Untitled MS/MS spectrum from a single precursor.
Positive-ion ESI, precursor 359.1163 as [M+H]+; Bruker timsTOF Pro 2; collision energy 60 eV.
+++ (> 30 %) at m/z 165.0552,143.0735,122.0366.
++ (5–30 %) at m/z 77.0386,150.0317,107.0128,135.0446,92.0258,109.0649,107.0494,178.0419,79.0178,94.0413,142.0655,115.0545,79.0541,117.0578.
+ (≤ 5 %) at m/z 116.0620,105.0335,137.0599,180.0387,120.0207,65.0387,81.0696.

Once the [M+H]+ adduct is accounted for, M = 359.1163 - 1.0073 = 358.1090 Da.
Note: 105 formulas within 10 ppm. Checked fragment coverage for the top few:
C11H19N8O2PS +0.3 ppm, 100%
C14H16F2N4O5 +0.4 ppm, 100%
C15H20FN2O5P -1.0 ppm, 100%
C19H19ClN2O3 +1.7 ppm, 99%
C10H15FN10O2S +1.7 ppm, 100%
Fragment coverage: C19H19ClN2O3 equals C14H16F2N4O5. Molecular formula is C19H19ClN2O3 (+1.7 ppm, RDBE 11).
Assign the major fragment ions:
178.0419 C10H9ClN+, loss of C9H11NO3
165.0552 C9H9O3+, loss of C10H11ClN2
143.0735 C10H9N+, loss of C9H11ClNO3
135.0446 C8H7O2+, loss of C11H13ClN2O; methylenedioxybenzyl or methoxybenzoyl
109.0649 C7H9O+, loss of C12H11ClN2O2
107.0494 C7H7O+, loss of C12H13ClN2O2
77.0386 C6H5+, loss of C13H15ClN2O3; phenyl
ID: COc1ccc(C(=O)NCCc2c[nH]c3c(Cl)cccc23)c(OC)c1  FORMULA: C19H19ClN2O3
